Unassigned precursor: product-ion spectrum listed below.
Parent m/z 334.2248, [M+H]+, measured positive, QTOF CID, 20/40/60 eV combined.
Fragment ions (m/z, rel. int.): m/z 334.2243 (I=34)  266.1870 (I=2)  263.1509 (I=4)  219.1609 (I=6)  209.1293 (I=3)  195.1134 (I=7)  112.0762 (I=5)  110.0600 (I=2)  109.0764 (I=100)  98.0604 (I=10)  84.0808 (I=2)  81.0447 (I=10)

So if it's [M+H]+, the molecule itself is 334.2248 - 1.0073 = 333.2175 Da.
Within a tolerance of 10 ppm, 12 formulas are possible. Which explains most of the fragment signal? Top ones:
C15H32N3O3P -1.8 ppm, 93%
C17H27N5O2 +3.1 ppm, 100%
C12H28ClN9 +5.7 ppm, 96%
C12H25F2N9 -7.7 ppm, 86%
C17H27N5O2 explains the most fragment signal, so it is taken as the formula (+3.1 ppm, 7 rings plus double bonds).
Main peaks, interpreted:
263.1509 C13H19N4O2+, loss of pyrrolidine (C4H9N)
219.1609 C12H19N4+, loss of C5H9NO2
195.1134 C10H15N2O2+, loss of C7H13N3
112.0762 C6H10NO+, loss of C11H18N4O
109.0764 C6H9N2+, loss of C11H19N3O2
98.0604 C5H8NO+, loss of C12H20N4O
81.0447 C4H5N2+, loss of C13H23N3O2
Final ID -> C1(C(=O)NCCCn2cccn2)CCN(C(=O)N2CCCC2)CC1 | C17H27N5O2
